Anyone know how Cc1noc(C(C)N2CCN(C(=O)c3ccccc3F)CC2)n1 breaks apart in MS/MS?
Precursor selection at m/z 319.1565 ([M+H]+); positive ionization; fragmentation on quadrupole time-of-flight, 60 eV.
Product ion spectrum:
faint (<5%): 192.080 | moderate (5-30%): 95.029, 75.024 | intense (>30%): 123.024
CCS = 175.1
